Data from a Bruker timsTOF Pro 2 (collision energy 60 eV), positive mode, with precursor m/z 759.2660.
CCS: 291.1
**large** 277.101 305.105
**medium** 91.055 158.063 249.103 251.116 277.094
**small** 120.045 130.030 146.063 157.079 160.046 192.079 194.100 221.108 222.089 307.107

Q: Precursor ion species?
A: [2M+H]+
Q: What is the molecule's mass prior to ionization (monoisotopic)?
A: 379.1281
Q: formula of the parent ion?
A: C38H35N10O8+
Q: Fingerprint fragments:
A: 91.055 = benzyl/tropylium
Q: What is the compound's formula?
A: C19H17N5O4
Q: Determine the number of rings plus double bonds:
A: 14
Q: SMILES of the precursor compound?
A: O=C(O)CNC(=O)c1ccc(NC(=O)c2cn(Cc3ccccc3)nn2)cc1
Q: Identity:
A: 2-{[4-(1-benzyl-1H-1,2,3-triazole-4-amido)phenyl]formamido}acetic acid
